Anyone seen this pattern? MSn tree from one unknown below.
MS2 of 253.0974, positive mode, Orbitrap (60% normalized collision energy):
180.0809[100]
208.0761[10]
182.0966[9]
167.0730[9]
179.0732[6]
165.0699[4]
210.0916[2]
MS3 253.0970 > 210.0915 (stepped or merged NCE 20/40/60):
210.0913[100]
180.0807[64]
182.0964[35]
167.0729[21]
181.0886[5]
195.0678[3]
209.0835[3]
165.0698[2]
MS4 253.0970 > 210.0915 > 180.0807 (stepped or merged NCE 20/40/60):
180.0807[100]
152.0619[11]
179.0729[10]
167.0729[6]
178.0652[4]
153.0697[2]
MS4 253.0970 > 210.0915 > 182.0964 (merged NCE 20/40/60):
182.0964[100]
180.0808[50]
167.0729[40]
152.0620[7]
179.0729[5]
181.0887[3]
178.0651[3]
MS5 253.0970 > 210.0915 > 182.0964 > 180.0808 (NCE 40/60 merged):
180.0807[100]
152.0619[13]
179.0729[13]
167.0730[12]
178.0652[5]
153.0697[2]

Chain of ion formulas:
C15H13N2O2+ -(CHNO)-> C14H12NO+ -(CH2O)-> C13H10N+
C15H13N2O2+ -(CHNO)-> C14H12NO+ -(CO)-> C13H12N+ -(H2)-> C13H10N+
Adduct: [M+H]+
Formula: C15H12N2O2
Smiles: NC(=O)N1c2ccccc2CC(=O)c2ccccc21
Name: Oxcarbazepine
